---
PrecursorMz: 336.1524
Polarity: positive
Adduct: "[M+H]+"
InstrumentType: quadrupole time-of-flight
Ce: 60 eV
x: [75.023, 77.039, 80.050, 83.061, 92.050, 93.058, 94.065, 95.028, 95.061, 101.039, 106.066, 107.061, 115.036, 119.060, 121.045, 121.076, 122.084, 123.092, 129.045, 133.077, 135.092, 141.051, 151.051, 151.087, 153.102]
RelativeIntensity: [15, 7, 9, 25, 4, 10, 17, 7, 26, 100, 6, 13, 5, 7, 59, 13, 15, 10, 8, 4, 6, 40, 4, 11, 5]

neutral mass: 335.1445
precursor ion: C17H20F2N3O2+
fragments: 141.051 C8H7F2+, 122.084 C7H10N2+, 121.045 C8H6F+, 101.039 C8H5+, 95.061 C5H7N2+, 94.065 C6H8N+, 83.061 C4H7N2+, 75.023 C6H3+
formula: C17H19F2N3O2
rdbe: 9
groups: amide, benzene ring, pyrazole, aryl fluoride
name: (2R,3R)-N-[2-(3,5-difluorophenyl)ethyl]-2-(1-methyl-1H-pyrazol-5-yl)oxolane-3-carboxamide
smiles: Cn1nccc1C1OCCC1C(=O)NCCc1cc(F)cc(F)c1
